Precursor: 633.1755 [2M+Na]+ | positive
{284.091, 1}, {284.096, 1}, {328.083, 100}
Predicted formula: C12H19NO6S. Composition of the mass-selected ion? C24H38N2NaO12S2+. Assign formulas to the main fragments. 328.083 C12H19NNaO6S+. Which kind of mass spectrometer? Bruker timsTOF Pro 2. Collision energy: 20/40/60 eV combined. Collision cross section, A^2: 235.9.
